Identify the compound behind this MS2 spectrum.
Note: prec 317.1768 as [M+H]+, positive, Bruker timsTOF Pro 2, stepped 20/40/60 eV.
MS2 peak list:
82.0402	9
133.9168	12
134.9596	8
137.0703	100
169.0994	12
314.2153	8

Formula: C17H21FN4O
Smiles: Cc1nn(C)c(C)c1C(=O)N1CC(N)C(c2cccc(F)c2)C1
